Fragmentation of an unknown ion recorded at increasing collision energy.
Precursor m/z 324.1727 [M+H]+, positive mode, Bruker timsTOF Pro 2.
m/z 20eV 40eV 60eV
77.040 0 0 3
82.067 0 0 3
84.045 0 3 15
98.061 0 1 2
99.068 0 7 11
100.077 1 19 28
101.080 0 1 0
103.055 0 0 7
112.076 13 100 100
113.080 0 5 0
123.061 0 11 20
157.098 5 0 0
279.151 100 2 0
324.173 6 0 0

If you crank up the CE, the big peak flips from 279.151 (C15H20FN2O2+) to 112.076 (C6H10NO+).
{"formula": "C16H22FN3O3", "smiles": "Cc1ccc(CNC(=O)CN2CCOC(C)C2C(N)=O)cc1F"}
